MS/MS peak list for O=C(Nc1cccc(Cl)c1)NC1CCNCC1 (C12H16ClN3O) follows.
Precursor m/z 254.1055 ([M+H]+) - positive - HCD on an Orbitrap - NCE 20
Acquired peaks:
Intense (>30%):
84.0804 101.1069
Moderate (5-30%):
127.0862 254.1055
